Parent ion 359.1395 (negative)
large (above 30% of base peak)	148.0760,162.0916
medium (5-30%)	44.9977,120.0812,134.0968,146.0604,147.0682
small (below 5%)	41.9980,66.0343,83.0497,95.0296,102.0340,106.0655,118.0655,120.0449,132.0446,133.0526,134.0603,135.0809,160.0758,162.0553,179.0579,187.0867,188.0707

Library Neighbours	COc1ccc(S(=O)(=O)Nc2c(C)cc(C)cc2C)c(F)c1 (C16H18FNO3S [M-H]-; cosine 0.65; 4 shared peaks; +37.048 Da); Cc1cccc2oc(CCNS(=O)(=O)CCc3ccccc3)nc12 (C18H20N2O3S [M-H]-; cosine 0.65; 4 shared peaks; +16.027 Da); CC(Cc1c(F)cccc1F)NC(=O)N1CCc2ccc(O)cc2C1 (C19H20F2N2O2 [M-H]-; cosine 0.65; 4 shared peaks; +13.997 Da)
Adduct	[M+HCOO]-
Formula	C18H19FN2O2
Fragments	162.0916 C10H12NO-, 148.0760 C9H10NO-, 147.0682 C9H9NO-, 146.0604 C9H8NO-, 120.0812 C8H10N-
Smiles	O=C(COc1ccnc2c1CCCC2)NCc1ccccc1F
Instrument	Orbitrap ID-X
Collision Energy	NCE 60%
